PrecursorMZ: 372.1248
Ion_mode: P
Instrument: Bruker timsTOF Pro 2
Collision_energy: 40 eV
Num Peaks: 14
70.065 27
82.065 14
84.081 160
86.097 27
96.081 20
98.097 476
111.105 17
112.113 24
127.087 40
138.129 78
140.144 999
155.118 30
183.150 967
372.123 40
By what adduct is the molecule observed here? [M+H]+. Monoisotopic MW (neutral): 371.1167. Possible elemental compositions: C17H23Cl2N3O2 (+2.1 ppm), C20H21NO4S (-4.3 ppm), C15H18F5NO4 (+5.2 ppm); 104 CHNOPSFCl formulas within 10 ppm. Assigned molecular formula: C17H23Cl2N3O2. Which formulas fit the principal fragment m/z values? 183.150 C10H19N2O+, 155.118 C8H15N2O+, 140.144 C9H18N+, 138.129 C9H16N+, 127.087 C6H11N2O+, 98.097 C6H12N+, 84.081 C5H10N+. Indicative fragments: 84.081 = tetrahydropyridinium (piperidine type). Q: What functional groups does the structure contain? amide, tertiary amine, benzene ring, piperidine, aryl chloride. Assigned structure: CCCCN1CCC(NC(=O)C(=O)Nc2ccc(Cl)cc2Cl)CC1. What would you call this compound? N-(1-butylpiperidin-4-yl)-N'-(2,4-dichlorophenyl)ethanediamide.
